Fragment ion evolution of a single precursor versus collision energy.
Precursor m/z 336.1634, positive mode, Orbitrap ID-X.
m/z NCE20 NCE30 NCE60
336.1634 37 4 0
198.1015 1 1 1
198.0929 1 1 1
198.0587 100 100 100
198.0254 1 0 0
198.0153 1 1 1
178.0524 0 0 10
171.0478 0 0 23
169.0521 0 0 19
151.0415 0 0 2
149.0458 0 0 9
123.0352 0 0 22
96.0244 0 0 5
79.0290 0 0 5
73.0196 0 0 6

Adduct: [M+H]+
Fragments: 198.0587 C7H6F2N5+, 171.0478 C6H5F2N4+
Formula: C16H19F2N5O
Smiles: FC(F)c1nnc2ccc(N3CC4(CCOCC4)C3C3CC3)nn12
